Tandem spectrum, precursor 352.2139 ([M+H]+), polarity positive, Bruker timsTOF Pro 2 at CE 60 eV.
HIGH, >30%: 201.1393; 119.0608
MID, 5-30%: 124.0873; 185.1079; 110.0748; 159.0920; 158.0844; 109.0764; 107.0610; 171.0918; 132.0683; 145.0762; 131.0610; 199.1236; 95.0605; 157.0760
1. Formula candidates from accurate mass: C20H25N5O (+2.0 ppm), C12H29N7O3S (+3.9 ppm), C18H35Cl2NO (-8.4 ppm); 23 CHNOPSFCl formulas within 10 ppm
2. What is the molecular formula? C20H25N5O
3. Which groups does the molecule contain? amide, benzene ring, imidazole, pyrazole
4. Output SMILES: Cc1nn(C)cc1NC(=O)Cn1c(C2CCCCC2)nc2ccccc21
5. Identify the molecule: 2-(2-cyclohexyl-1H-1,3-benzodiazol-1-yl)-N-(1,3-dimethyl-1H-pyrazol-4-yl)acetamide
